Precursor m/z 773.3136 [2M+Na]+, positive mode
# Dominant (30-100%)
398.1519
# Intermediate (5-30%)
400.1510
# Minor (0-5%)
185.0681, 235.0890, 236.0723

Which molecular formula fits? C19H25N3O3S
What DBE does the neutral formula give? 9
Which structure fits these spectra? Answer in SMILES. CCOc1ccccc1-c1noc(CSCC(=O)NC2CCCCC2)n1
MS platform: Bruker timsTOF Pro 2
Energy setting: 60 eV
CCS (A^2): 261.0
